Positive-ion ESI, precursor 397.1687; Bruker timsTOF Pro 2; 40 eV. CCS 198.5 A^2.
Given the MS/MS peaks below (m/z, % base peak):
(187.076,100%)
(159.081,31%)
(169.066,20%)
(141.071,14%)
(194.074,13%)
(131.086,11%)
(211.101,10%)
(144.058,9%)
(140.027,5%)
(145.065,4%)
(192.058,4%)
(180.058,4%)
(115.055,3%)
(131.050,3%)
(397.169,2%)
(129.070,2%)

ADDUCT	[M+H]+
PRECURSOR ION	C23H26ClN2O2+
FORMULA	C23H25ClN2O2
RDBE	12
GROUPS	amide, aniline nitrogen, benzene ring, pyrrolidine, aryl chloride
SMILES	O=C(NCC1CCN(c2ccccc2Cl)C1)C1CC12CCOc1ccccc12
